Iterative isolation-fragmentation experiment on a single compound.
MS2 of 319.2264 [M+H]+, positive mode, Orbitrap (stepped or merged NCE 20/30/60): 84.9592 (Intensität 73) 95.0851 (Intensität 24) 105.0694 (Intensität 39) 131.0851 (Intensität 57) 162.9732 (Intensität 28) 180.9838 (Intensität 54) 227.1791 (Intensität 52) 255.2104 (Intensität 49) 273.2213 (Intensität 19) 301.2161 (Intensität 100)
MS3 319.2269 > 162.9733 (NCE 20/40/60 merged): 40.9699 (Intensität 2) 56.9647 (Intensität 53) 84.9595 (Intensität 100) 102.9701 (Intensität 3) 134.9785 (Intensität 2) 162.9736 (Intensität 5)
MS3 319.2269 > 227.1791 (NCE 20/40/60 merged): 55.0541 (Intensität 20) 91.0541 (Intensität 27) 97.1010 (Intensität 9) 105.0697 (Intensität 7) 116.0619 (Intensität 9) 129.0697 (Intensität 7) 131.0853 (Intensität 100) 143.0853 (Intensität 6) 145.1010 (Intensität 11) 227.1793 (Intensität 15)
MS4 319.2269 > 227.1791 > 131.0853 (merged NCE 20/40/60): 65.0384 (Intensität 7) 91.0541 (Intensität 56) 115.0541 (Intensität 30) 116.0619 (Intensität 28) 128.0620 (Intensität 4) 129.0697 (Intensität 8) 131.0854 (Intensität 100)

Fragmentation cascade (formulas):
C20H31O3+ -(C3H8O3)-> C17H23+ -(C7H12)-> C10H11+
- Chemical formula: C20H30O3
- Compound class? Prenol lipids
- Annotated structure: CC1(O)CC23CCC4C5(C)CCCC4(COC5=O)C2CCC1C3
- What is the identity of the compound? Tripterifordin
